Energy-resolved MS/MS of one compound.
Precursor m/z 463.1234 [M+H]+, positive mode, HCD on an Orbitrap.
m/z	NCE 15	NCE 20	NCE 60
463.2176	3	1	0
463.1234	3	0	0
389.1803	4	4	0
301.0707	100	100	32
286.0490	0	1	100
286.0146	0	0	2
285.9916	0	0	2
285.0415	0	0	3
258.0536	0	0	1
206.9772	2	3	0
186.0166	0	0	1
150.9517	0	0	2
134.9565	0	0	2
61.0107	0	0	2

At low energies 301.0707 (C16H13O6+) dominates the spectrum; 286.0490 (C15H10O6+) does so at high energies.
Q: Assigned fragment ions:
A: 301.0707 C16H13O6+; 286.0490 C15H10O6+
Q: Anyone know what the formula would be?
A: C22H22O11
Q: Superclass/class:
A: Phenylpropanoids and polyketides > Isoflavonoids
Q: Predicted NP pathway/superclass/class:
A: Shikimates and Phenylpropanoids / Isoflavonoids
Q: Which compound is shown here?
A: Tectoridin
Q: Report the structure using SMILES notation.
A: COc1c(OC2OC(CO)C(O)C(O)C2O)cc2occ(-c3ccc(O)cc3)c(=O)c2c1O
Q: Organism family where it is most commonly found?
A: Iridaceae
